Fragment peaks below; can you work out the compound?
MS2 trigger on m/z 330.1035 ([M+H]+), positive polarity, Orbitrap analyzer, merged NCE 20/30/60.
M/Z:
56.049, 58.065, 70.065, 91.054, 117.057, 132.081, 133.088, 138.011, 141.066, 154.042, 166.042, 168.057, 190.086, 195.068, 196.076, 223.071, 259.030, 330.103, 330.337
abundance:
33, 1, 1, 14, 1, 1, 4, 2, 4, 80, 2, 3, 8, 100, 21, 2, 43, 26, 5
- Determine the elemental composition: C14H20ClN3O2S
- State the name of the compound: 1-(4-chlorophenyl)-4-(1-pyrrolidinylsulfonyl)piperazine
- Report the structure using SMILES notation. O=S(=O)(N1CCCC1)N1CCN(c2ccc(Cl)cc2)CC1
